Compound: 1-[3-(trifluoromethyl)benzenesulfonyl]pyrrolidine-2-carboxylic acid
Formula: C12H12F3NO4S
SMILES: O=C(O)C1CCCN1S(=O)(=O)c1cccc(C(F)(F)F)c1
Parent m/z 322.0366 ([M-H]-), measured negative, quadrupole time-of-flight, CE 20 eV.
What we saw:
   mass/charge      rel. int.     Annotation
      145.0273             85        C7H4F3-
      208.9889           1000     C7H4F3O2S-
      322.0375            204  C12H11F3NO4S-
